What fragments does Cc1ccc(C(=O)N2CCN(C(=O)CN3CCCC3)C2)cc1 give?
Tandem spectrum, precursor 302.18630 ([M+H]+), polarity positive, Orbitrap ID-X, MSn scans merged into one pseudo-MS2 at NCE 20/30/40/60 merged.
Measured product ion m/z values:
mz,intensity,formula
51.02293,5,C4H3+
63.02289,5,
65.03855,42,C5H5+
84.08048,6,C5H10N+
91.05422,100,C7H7+
119.04904,18,C8H7O+
119.06019,6,C7H7N2+
173.10739,5,C11H13N2+
202.13380,10,C12H16N3+
228.11320,4,C13H14N3O+
246.12362,8,C13H16N3O2+
